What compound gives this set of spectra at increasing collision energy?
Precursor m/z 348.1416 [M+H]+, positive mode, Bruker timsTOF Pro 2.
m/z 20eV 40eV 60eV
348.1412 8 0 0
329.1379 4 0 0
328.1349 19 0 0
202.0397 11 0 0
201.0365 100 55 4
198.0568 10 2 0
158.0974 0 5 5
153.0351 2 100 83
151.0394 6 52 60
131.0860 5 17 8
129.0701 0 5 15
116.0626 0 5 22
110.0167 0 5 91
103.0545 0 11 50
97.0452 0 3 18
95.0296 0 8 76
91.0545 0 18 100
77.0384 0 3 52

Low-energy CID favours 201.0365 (C9H7F2O3+), whereas high-energy CID favours 91.0545 (C7H7+).
Exercise: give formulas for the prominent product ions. 328.1349 C19H19FNO3+, 201.0365 C9H7F2O3+, 153.0351 C8H6FO2+, 151.0394 C8H7O3+, 131.0860 C10H11+, 129.0701 C10H9+, 116.0626 C9H8+, 103.0545 C8H7+
Candidate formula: C19H19F2NO3
Canonical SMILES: c1ccccc1C1(CNC(=O)c2ccc(OC)cc2OC(F)F)CC1
